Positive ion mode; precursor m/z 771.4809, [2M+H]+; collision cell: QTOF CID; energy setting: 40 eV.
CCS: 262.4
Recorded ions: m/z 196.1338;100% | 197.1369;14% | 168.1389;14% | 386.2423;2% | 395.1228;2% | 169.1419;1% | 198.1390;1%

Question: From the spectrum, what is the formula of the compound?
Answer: C22H31N3O3
Question: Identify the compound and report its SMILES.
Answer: CC(C)CC(C(=O)Nc1cccc(CN2CCCC2=O)c1)N1CCCCC1=O
